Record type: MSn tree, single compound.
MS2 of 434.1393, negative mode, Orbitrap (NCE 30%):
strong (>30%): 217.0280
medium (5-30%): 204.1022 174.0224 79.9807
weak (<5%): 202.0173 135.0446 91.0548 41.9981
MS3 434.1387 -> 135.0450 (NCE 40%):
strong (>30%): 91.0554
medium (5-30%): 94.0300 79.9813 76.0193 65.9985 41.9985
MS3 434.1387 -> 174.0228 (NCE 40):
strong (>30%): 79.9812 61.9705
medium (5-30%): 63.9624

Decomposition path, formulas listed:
C20H24N3O6S- -(C12H17N3O4S)-> C8H7O2-
C20H24N3O6S- -(C14H16N2O3)-> C6H8NO3S-
Fragmented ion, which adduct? [M-H]-
Best-fit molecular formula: C20H25N3O6S
Structure, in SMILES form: Cc1oc(C)c(C(=O)NCC(C(=O)N2CCOCC2)c2ccccc2)c1S(N)(=O)=O
